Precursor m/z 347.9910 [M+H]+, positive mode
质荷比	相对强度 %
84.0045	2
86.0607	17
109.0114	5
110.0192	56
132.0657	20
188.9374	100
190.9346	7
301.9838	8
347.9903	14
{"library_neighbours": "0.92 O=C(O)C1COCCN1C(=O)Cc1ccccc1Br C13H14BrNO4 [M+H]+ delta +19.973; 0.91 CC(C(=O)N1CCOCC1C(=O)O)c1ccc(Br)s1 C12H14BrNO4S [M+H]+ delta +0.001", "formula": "C12H14BrNO4S", "smiles": "CC(C(=O)N1CCOC(C(=O)O)C1)c1ccc(Br)s1", "instrument": "Bruker timsTOF Pro 2", "collision_energy": "stepped 20/40/60 eV", "ccs": "166.5"}
